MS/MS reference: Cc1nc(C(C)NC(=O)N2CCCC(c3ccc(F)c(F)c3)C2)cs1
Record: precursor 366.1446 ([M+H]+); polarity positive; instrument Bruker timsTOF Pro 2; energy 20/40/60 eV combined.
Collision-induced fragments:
ion at 85.0114, 11
ion at 126.0378, 100
ion at 127.0371, 14 <C7H5F2+>
ion at 153.0515, 3 <C9H7F2+>
ion at 169.0438, 34 <C7H9N2OS+>
ion at 198.1095, 19 <C11H14F2N+>
ion at 224.0889, 3 <C12H12F2NO+>
ion at 241.1153, 3 <C12H15F2N2O+>
ion at 366.1450, 9 <C18H22F2N3OS+>
CCS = 178.5
